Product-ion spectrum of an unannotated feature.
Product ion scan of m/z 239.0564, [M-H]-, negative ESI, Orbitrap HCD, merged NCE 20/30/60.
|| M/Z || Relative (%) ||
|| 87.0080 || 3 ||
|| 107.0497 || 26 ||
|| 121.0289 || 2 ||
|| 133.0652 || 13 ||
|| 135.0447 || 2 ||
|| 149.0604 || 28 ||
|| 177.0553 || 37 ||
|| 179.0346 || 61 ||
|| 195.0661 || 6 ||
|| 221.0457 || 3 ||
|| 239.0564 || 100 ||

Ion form [M-H]-; neutral M computed as 239.0564 + 1.0073 = 240.0637.
We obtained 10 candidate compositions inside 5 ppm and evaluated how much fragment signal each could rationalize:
C11H12O6 +1.2 ppm, 100%
C9H14F2O3S +2.1 ppm, 75%
C12H16OS2 -2.4 ppm, 23%
C12H8N4O2 -4.4 ppm, 19%
C6H13ClN4O4 +4.8 ppm, 73%
C11H12O6 was retained as the molecular formula: +1.2 ppm, RDBE 6, best fragment agreement.
Main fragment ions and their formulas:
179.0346 C9H7O4-, loss of acetic acid (C2H4O2)
177.0553 C10H9O3-, loss of CH2O3
149.0604 C9H9O2-, loss of C2H2O4
133.0652 C9H9O-, loss of C2H2O5
107.0497 C7H7O-, loss of C4H4O5
Portions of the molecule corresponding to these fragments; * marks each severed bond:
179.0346 *C(O)(Cc1ccc(O)cc1)C(=O)O
149.0604 *CC(*)(O)Cc1ccc(O)cc1
107.0497 *Cc1ccc(O)cc1
Compound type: Phenylpropanoic acids
So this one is Eucomic acid, C11H12O6, with SMILES O=C(O)CC(O)(Cc1ccc(O)cc1)C(=O)O.
